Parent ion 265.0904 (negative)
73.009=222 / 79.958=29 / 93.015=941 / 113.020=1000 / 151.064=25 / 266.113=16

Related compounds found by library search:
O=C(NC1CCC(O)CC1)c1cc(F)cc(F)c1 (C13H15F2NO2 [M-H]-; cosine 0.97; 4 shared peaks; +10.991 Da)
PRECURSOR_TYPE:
[M-H]-
Which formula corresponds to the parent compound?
C12H12F2N4O
Note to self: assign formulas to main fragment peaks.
113.020 C6H3F2-; 93.015 C6H2F-; 73.009 C6H-
Compound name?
N-[(4-ethyl-4H-1,2,4-triazol-3-yl)methyl]-2,5-difluorobenzamide
Translate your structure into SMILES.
CCn1cnnc1CNC(=O)c1cc(F)ccc1F
MS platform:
Bruker timsTOF Pro 2
Energy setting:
stepped 20/40/60 eV
CCS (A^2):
157.7
